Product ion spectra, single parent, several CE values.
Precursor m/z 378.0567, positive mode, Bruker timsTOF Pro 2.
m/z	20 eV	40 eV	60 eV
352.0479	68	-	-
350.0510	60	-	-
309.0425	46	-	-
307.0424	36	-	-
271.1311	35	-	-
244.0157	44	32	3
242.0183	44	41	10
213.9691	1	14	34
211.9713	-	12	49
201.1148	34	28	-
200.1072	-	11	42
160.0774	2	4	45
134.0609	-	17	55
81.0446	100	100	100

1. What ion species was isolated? [M+H]+
2. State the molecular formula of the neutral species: C15H16BrN5O2
3. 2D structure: Cc1cc2c(cc1Br)N(C(=O)C1(n3cnnn3)CC1)CC(C)O2
